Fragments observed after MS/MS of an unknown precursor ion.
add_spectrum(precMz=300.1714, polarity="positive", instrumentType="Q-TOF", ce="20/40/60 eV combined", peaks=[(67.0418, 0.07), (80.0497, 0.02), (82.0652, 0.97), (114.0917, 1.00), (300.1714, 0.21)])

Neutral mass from [M+H]+: 300.1714 - 1.0073 = 299.1641 Da.
22 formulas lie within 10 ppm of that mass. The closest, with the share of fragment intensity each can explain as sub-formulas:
C10H21N9S +0.2 ppm, 100%
C17H21N3O2 +2.5 ppm, 100%
C12H22ClN7 +5.4 ppm, 100%
C12H19F2N7 -9.6 ppm, 100%
On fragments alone C17H21N3O2 and C10H21N9S are a draw. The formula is C17H21N3O2 (+2.5 ppm, RDBE 9).
So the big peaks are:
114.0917 C6H12NO+, loss of C11H10N2O
82.0652 C5H8N+, loss of C12H14N2O2
67.0418 C4H5N+, loss of C13H17N2O2
Give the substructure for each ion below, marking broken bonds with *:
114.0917 *C1CC(OC)CN1C
82.0652 *C1CC(*)N(C)C1
Formula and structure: C17H21N3O2; COC1CC(C(=O)NC2(c3cccc(C#N)c3)CC2)N(C)C1
Stereochemistry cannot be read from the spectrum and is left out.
